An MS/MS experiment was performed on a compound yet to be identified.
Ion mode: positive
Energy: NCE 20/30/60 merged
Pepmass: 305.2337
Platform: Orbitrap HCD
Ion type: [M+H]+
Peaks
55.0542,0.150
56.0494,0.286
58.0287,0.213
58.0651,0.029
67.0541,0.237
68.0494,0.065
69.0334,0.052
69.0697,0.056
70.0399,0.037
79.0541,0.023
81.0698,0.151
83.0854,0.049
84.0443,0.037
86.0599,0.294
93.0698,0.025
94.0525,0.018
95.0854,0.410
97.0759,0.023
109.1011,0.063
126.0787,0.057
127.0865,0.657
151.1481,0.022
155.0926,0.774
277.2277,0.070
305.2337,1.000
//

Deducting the [M+H]+ adduct from the precursor gives 305.2337 - 1.0073 = 304.2264 Da.
Exam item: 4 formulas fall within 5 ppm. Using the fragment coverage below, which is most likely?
C17H28N4O +0.4 ppm, 100%
C17H36S2 +1.9 ppm, 7%
C14H29FN4O2 -3.4 ppm, 76%
Preferred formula C17H28N4O -- +0.4 ppm, RDBE 6, strongest fragment support.
Key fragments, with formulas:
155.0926 C6H11N4O+, loss of C11H18
95.0854 C7H11+, loss of C10H18N4O
86.0599 C4H8NO+, loss of C13H21N3
67.0541 C5H7+, loss of C12H22N4O
56.0494 C3H6N+, loss of C14H23N3O
With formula C17H28N4O, the structure that explains the spectrum is c1cn(C2COCC2NC2CCC3(CCCCC3)CC2)nn1.
